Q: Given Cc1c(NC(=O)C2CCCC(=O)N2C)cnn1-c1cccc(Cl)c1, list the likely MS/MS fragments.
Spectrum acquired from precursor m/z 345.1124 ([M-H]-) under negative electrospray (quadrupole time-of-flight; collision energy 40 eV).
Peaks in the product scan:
345.113	231
318.102	183
233.035	113
232.027	999
191.001	999
189.022	60
179.037	846
177.026	110
177.020	228
170.048	67
163.005	54
158.072	75
155.082	842
150.013	53
143.061	52
112.077	71
